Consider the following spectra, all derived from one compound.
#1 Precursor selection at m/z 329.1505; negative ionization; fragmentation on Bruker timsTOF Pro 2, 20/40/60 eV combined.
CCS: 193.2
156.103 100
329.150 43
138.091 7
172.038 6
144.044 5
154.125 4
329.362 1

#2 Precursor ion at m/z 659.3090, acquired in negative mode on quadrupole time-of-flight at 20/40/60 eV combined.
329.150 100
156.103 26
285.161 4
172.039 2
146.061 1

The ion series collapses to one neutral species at 330.1578 from 329.1505 as [M-H]-, 330.1581 from 659.3090 as [2M-H]-.
{"formula": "C18H22N2O4", "fragments": "from the [M-H]- precursor, 172.038 C10H6NO2-; 156.103 C8H14NO2-; 154.125 C9H16NO-; 144.044 C9H6NO-; 138.091 C8H12NO-", "smiles": "O=C(O)CCC1CCCCN1C(=O)CN1Cc2ccccc2C1=O"}
